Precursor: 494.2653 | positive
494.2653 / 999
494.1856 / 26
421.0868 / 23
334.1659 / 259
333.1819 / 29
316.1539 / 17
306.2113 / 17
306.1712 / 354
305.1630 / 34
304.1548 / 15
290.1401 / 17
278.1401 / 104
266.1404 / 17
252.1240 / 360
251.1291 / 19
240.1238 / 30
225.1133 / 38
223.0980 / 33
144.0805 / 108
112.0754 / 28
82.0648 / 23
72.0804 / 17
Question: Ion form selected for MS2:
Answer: [M+H]+
Question: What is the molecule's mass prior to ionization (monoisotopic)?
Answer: 493.2590
Question: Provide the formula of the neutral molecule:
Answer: C29H31N7O
Question: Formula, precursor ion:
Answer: C29H32N7O+
Question: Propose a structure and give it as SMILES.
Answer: Cc1nnc(N2CCC(C(=O)NCCc3c[nH]c4ccccc34)CC2)c2nn(-c3ccccc3)c(C)c12
Question: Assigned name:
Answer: 1-{3,4-DIMETHYL-2-PHENYL-2H-PYRAZOLO[3,4-D]PYRIDAZIN-7-YL}-N-[2-(1H-INDOL-3-YL)ETHYL]PIPERIDINE-4-CARBOXAMIDE
Question: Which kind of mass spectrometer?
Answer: Orbitrap ID-X
Question: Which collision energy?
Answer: merged NCE 20/60
